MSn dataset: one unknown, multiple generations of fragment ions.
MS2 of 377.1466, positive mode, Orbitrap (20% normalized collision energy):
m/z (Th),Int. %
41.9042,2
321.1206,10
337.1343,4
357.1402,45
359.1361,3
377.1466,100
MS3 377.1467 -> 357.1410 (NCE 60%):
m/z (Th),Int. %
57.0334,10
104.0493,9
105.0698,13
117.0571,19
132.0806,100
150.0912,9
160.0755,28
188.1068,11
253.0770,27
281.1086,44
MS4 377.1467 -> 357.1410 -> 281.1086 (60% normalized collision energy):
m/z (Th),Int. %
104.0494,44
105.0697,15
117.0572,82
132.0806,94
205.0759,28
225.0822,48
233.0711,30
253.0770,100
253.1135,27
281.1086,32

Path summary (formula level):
C20H20F3N2O2+ -(FH)-> C20H19F2N2O2+ -(C3H5FO)-> C17H14FN2O+
adduct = [M+H]+
formula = C20H19F3N2O2
smiles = CCC(=O)N1CCCc2ccc(NC(=O)c3ccccc3C(F)(F)F)cc21
